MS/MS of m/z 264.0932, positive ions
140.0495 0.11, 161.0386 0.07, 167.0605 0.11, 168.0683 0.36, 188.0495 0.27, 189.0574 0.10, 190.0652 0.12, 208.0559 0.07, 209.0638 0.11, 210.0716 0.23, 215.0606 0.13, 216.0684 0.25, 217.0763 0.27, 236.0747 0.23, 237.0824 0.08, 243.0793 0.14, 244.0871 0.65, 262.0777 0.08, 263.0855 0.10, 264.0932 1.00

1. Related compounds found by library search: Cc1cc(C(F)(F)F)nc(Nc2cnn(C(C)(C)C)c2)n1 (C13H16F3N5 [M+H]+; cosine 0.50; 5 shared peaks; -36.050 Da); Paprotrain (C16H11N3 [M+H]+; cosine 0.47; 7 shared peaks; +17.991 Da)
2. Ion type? [M+H]+
3. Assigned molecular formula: C16H10FN3
4. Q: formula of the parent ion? C16H11FN3+
5. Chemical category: Indoles and derivatives / Pyridoindoles
6. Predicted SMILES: Fc1ccc(-c2ccc3c(c2)[nH]c2ccncc23)cn1
7. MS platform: Orbitrap ID-X, MSn scans merged into one pseudo-MS2
8. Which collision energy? stepped or merged NCE 20/40/60/75
